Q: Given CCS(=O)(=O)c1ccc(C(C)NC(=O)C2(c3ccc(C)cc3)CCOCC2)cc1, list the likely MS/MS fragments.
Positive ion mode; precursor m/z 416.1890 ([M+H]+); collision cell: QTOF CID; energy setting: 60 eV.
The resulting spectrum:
strong (>30%): 117.070 [C9H9+] 105.070 [C8H9+] 119.086 [C9H11+] 145.102 [C11H13+] 131.086 [C10H11+] 121.065 91.055 [C7H7+]
medium (5-30%): 142.078 [C11H10+] 103.055 [C8H7+] 115.055 [C9H7+] 130.078 [C10H10+] 77.039 [C6H5+] 157.102 [C12H13+] 93.070 [C7H9+] 129.070 [C10H9+] 141.070 [C11H9+]
Collision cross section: 201.9
